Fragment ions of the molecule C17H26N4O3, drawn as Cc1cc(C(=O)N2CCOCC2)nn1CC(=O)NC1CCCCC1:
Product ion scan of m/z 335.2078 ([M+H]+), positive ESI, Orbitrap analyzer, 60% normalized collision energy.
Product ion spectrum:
# >30%
123.055 [C6H7N2O+]; 100.075 [C5H10NO+]; 98.060 [C5H8NO+]
# 5-30%
236.103 [C11H14N3O3+]; 226.134; 197.107; 195.092; 183.092; 169.076; 128.070; 96.080 [C6H10N+]; 91.054; 86.060 [C4H8NO+]; 55.054 [C4H7+]
